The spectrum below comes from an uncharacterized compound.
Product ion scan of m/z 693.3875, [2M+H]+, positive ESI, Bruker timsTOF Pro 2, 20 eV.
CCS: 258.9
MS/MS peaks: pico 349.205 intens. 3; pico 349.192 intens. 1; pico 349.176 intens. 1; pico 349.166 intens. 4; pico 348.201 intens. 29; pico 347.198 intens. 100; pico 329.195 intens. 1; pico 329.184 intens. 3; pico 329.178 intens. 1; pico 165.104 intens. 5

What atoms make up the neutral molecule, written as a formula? C19H26N2O4. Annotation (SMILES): CNC(=O)c1ccc(C)c(NC(=O)CC2(CC(=O)O)CCCCC2)c1.
